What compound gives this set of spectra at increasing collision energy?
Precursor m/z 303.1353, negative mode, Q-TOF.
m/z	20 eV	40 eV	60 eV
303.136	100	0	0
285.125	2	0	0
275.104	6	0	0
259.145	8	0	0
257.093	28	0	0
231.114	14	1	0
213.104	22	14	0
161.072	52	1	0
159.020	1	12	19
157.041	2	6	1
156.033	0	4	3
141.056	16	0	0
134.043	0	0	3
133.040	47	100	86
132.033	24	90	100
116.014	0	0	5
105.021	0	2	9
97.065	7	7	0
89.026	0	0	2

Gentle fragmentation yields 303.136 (C16H19N2O4-) as the main ion, while stronger fragmentation makes 132.033 (C7H4N2O-) the main ion.
Note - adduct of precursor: [M-H]-. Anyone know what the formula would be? C16H20N2O4. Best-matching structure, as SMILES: CCOc1ccc(C#N)cc1NC(=O)CC(C)(C)CC(=O)O.
